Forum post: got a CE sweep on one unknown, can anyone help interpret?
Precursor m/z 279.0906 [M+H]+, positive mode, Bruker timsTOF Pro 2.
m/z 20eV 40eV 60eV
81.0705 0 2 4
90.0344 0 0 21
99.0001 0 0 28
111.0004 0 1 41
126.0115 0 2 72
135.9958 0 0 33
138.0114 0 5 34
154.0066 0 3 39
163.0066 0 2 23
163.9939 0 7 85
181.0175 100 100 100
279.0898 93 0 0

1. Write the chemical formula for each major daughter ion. 181.0175 C8H6ClN2O+, 163.0066 C8H4ClN2+
2. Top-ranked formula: C14H15ClN2O2
3. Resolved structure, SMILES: OC1(Cn2cnc3ccc(Cl)cc3c2=O)CCCC1
